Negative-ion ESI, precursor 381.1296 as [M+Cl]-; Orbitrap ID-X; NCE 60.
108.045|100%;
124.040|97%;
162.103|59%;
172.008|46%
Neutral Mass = 346.1605
Formula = C18H20F2N4O
Fragments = 162.103 C9H12N3-
Smiles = O=C(NC(c1ccccc1)C(F)F)N1CCn2nc(C3CC3)cc2C1
